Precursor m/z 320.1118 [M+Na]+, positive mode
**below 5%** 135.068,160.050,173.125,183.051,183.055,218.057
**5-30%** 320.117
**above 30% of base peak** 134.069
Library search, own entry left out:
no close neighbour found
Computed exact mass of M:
297.1226
Formula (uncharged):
C15H15N5O2
Precursor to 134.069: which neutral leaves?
C10H6N2O2
Functional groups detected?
urea, benzene ring, imidazole
Elucidated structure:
Cn1ccnc1CNC(=O)Nc1cc(-c2ccccc2)on1
Instrument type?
Bruker timsTOF Pro 2
Collision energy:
20 eV
CCS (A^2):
182.4
